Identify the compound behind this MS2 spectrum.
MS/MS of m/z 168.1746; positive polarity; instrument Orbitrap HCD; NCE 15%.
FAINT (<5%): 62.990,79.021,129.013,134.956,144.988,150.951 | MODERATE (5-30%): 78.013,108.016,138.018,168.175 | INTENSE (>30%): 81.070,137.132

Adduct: [M+H]+. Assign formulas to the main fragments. 137.132 C10H17+, 81.070 C6H9+. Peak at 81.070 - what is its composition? C6H9+. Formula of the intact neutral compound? C11H21N. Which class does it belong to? Prenol lipids / Monoterpenoids. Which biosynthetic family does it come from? Terpenoids > Monoterpenoids > Camphane monoterpenoids. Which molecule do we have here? N,2,3,3-tetramethylbicyclo[2.2.1]heptan-2-amine. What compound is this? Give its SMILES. CNC1(C)C2CCC(C2)C1(C)C.
